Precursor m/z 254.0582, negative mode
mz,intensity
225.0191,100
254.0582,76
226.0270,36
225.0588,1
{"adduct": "[M-H]-", "formula": "C12H14ClNO3", "smiles": "CCOc1cc(C(=O)NC2CC2)cc(Cl)c1O", "instrument": "Orbitrap ID-X", "collision_energy": "NCE 20"}
